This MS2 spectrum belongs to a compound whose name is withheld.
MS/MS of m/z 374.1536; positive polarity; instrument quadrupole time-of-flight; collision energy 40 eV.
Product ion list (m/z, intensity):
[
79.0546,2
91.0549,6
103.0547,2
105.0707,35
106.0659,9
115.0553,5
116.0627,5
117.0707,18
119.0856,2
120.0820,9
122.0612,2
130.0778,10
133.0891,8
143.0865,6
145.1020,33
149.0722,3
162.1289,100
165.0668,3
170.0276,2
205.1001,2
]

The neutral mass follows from [M+H]+ as 374.1536 - 1.0073 = 373.1463 Da.
86 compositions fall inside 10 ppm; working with C19H23N3O3S (+0.8 ppm; RDBE 10).
The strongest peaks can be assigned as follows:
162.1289 C11H16N+, loss of C8H8N2O3S
145.1020 C11H13+, loss of C8H11N3O3S
143.0865 C11H11+, loss of C8H13N3O3S
133.0891 C9H11N+, loss of C10H13N2O3S
130.0778 C10H10+, loss of C9H14N3O3S
117.0707 C9H9+, loss of C10H15N3O3S
106.0659 C7H8N+, loss of C12H16N2O3S
105.0707 C8H9+, loss of C11H15N3O3S
91.0549 C7H7+, loss of C12H17N3O3S; benzyl/tropylium
All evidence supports C19H23N3O3S with the connectivity Cc1ccccc1C1(CNC(=O)NCc2ccc(S(N)(=O)=O)cc2)CC1.
